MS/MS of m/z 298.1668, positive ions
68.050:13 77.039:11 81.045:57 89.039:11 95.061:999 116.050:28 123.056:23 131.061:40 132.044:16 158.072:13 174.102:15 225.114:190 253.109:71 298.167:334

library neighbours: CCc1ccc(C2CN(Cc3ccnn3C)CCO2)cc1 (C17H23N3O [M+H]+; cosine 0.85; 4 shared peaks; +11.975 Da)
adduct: [M+H]+
candidate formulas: C16H19N5O (+1.9 ppm), C14H24N3O2P (-3.7 ppm), C10H21F2N5O3 (-5.8 ppm), C11H19F4N5 (+6.3 ppm), C13H29ClNO2P (-9.8 ppm); 20 CHNOPSFCl formulas within 10 ppm
formula: C16H19N5O
rdbe: 10
name: dimethyl[(4-{5-[(2-methyl-1H-imidazol-1-yl)methyl]-1,2,4-oxadiazol-3-yl}phenyl)methyl]amine
smiles: Cc1nccn1Cc1nc(-c2ccc(CN(C)C)cc2)no1
instrument: Bruker timsTOF Pro 2
collision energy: 20/40/60 eV combined
ccs: 184.9
